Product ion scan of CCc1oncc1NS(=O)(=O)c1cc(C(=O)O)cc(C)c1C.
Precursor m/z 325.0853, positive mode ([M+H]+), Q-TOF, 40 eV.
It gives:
(77.039, 22.8%) [C6H5+],(79.055, 8.9%),(91.055, 27.4%) [C7H7+],(93.070, 11.2%) [C7H9+],(103.055, 20.5%) [C8H7+],(105.070, 4.9%) [C8H9+],(121.065, 58.0%) [C8H9O+],(123.027, 3.1%) [C7H7S+]
(125.043, 2.4%) [C7H9S+],(131.050, 2.9%) [C9H7O+],(132.057, 8.0%) [C9H8O+],(149.060, 100.0%) [C9H9O2+],(151.022, 2.6%) [C8H7OS+],(179.016, 2.1%) [C9H7O2S+],(195.012, 6.5%) [C9H7O3S+],(197.027, 3.9%) [C9H9O3S+]
Collision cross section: 174.9
